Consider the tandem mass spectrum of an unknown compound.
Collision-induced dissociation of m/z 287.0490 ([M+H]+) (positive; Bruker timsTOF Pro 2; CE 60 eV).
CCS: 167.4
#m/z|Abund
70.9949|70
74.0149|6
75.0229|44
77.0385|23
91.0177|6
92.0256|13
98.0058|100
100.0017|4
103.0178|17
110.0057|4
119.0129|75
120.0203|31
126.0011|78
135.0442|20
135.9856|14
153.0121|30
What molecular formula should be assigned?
C14H10N2O3S
What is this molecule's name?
methyl 3-{thieno[3,2-d]pyrimidin-4-yloxy}benzoate
SMILES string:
COC(=O)c1cccc(Oc2ncnc3ccsc23)c1
